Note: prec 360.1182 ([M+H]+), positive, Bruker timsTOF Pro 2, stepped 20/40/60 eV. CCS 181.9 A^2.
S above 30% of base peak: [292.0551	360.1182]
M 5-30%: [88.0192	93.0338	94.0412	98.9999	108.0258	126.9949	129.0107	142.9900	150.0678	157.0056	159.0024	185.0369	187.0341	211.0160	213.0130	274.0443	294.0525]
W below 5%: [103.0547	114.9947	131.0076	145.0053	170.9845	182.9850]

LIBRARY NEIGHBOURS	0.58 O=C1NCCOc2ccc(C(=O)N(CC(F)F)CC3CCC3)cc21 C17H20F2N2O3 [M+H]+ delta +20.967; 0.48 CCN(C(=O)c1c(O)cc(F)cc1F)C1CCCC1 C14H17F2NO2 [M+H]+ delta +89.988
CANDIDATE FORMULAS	C11H18FN9S2 (-0.4 ppm), C17H20ClF2NO3 (+2.6 ppm), C12H21Cl2F2N5O (+5.0 ppm), C15H19F6NS (-9.2 ppm), C9H22ClN7O4S (-9.3 ppm); 93 CHNOPSFCl formulas within 10 ppm
FORMULA	C17H20ClF2NO3
PRECURSOR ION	C17H21ClF2NO3+
GROUPS	amide, benzene ring, aryl chloride
SMILES	O=C(c1cc(Cl)c2c(c1)OCCCO2)N(CC(F)F)CC1CCC1
